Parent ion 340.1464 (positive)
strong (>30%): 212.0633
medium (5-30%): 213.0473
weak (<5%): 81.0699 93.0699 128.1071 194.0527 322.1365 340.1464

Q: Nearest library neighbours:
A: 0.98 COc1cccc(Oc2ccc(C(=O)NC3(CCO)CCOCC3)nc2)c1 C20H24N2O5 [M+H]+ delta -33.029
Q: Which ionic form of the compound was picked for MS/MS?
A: [M+H]+
Q: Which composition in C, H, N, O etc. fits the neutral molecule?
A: C16H19F2N3O3
Q: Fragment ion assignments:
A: 212.0633 C9H8F2N3O+
Q: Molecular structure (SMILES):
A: O=C(NC1(CCO)CCOCC1)c1cccc2[nH]c(C(F)F)nc12
Q: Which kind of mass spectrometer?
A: Orbitrap ID-X
Q: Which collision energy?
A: 20% (normalized)
